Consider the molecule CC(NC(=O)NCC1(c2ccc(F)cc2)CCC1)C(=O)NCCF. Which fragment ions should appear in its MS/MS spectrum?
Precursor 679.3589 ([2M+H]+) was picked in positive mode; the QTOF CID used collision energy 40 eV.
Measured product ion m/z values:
strong (>30%): 135.094
medium (5-30%): 277.134
CCS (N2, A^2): 250.0
